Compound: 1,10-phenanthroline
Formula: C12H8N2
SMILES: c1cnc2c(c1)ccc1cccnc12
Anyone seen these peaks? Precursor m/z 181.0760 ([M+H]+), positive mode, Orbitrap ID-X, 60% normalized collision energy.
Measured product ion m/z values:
127.0538 25
154.0647 278
155.0600 29
179.0602 51
181.0758 999 C12H9N2+
